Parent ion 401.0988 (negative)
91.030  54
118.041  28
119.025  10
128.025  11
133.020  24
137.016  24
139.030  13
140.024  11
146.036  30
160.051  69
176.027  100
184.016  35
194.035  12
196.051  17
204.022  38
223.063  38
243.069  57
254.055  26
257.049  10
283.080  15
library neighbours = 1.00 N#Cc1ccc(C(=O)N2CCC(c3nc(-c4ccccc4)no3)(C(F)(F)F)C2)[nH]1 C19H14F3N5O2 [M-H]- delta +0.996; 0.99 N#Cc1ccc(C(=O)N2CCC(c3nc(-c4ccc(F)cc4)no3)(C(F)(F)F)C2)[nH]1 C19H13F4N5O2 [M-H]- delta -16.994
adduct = [M-H]-
formula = C18H13F3N6O2
smiles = N#Cc1ccc(C(=O)N2CCC(c3nc(-c4ccccn4)no3)(C(F)(F)F)C2)[nH]1
instrument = Bruker timsTOF Pro 2
collision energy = 40 eV
ccs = 187.2
